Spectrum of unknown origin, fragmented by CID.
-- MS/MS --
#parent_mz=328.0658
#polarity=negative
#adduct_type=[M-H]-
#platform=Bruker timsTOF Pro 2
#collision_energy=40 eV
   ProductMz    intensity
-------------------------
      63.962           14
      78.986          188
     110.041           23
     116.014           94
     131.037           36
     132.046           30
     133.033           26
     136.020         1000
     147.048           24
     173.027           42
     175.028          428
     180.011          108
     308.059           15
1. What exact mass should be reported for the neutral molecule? 329.0733
2. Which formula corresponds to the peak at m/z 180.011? C8H3FNO3-
3. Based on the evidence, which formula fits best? C14H16FNO5S
4. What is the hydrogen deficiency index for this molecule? 7
5. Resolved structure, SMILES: N(C(=O)CS(=O)(=O)C1CCCC1)c1cc(C(=O)O)ccc1F
